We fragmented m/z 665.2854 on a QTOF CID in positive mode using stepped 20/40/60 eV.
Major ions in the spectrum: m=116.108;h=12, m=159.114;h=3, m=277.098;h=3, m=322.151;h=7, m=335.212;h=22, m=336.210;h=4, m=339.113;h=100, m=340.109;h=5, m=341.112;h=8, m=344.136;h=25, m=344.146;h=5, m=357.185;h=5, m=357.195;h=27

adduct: [2M+Na]+
neutral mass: 321.1477
formula: C19H19N3O2
name: 3-(4-methoxyphenyl)-N,N-dimethyl-1-phenyl-1H-pyrazole-4-carboxamide
smiles: COc1ccc(-c2nn(-c3ccccc3)cc2C(=O)N(C)C)cc1
